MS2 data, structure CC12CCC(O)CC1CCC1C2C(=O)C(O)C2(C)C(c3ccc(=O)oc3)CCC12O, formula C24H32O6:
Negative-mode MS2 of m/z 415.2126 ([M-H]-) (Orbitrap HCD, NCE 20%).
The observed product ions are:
415.2119 999 | 397.2016 117 | 371.2221 120
277.1431 101
